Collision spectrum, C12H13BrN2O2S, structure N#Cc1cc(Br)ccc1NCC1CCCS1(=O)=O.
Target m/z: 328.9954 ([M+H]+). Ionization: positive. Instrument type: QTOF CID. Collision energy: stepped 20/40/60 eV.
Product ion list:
    (67.0544,28)
    (133.0324,60)
    (155.0611,56)
    (157.0768,12)
    (182.0833,10)
    (195.9633,15)
    (196.9711,14)
    (208.9719,22)
    (234.9866,25)
    (235.9946,15)
    (236.9920,40)
    (238.9994,14)
    (328.9961,100)
CCS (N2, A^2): 164.6
